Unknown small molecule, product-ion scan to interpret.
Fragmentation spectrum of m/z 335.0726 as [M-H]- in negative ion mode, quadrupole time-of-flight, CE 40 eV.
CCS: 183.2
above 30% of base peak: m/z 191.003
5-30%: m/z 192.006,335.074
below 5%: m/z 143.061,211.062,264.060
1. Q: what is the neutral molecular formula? C16H12N6OS
2. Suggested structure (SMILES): O=C(Nc1nnc(-c2cccs2)[nH]1)c1cccc(-n2ccnc2)c1
